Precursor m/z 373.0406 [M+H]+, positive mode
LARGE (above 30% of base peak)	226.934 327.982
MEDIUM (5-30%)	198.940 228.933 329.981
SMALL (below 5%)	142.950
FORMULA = C14H17BrN2O5
SMILES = CN(C)CCN(CC(=O)O)C(=O)c1cc(Br)c2c(c1)OCO2
INSTRUMENT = Bruker timsTOF Pro 2
COLLISION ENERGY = 40 eV
CCS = 176.9
